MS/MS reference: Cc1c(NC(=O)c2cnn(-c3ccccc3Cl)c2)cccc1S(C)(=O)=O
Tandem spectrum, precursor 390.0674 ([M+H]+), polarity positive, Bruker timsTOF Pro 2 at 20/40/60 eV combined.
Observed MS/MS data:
111.0001 Th, 5 (C6H4Cl+); 138.0110 Th, 8;
141.0452 Th, 3 (C9H5N2+); 142.0530 Th, 7;
150.0111 Th, 10; 177.0219 Th, 4 (C9H6ClN2+);
178.0060 Th, 8; 179.0375 Th, 5 (C9H8ClN2+);
205.0170 Th, 100 (C10H6ClN2O+); 390.0680 Th, 63 (C18H17ClN3O3S+)
